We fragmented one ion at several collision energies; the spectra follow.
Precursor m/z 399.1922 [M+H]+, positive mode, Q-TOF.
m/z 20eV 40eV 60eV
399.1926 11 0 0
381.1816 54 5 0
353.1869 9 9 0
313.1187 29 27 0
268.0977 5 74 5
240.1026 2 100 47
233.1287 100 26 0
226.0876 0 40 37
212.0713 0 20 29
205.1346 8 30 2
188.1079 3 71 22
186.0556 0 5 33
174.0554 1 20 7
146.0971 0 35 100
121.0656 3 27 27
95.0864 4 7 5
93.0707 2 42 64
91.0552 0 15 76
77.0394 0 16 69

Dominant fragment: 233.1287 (C13H17N2O2+) at low energy, 146.0971 (C10H12N+) at high energy.
- Fragment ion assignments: 381.1816 C22H25N2O4+, 313.1187 C17H17N2O4+, 268.0977 C16H14NO3+, 240.1026 C15H14NO2+, 233.1287 C13H17N2O2+, 226.0876 C14H12NO2+, 212.0713 C13H10NO2+, 205.1346 C12H17N2O+
- Based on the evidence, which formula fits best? C22H26N2O5
- Candidate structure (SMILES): CCC1(c2ccc(NC(=O)C3(C(=O)O)CC4(CCC4)C3)cc2)CCC(=O)NC1=O
